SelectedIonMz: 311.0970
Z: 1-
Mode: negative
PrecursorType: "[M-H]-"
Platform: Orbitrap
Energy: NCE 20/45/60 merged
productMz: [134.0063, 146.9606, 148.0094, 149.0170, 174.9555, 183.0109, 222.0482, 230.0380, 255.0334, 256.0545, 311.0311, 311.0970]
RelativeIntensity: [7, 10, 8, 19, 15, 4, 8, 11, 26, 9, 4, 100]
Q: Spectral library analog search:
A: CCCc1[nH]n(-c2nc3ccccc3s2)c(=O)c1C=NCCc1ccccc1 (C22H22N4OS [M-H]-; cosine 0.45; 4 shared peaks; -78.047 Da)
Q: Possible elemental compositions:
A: C15H18ClFN2O2 (+0.6 ppm), C16H16N4OS (-0.7 ppm), C8H20N6O3S2 (+1.4 ppm), C7H16F4N4O5 (-4.5 ppm), C13H23ClFO3P (-4.7 ppm); 25 CHNOPSFCl formulas within 5 ppm
Q: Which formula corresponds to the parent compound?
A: C16H16N4OS
Q: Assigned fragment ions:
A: 256.0545 C13H10N3OS-, 255.0334 C12H7N4OS-, 230.0380 C11H8N3OS-, 134.0063 C7H4NS-
Q: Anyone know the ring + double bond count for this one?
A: 11
Q: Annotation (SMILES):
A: CC(=NC1CC1)c1c(C)[nH]n(-c2nc3ccccc3s2)c1=O
Q: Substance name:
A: (4Z)-2-(1,3-benzothiazol-2-yl)-4-[1-(cyclopropylamino)ethylidene]-5-methyl-2,4-dihydro-3H-pyrazol-3-one
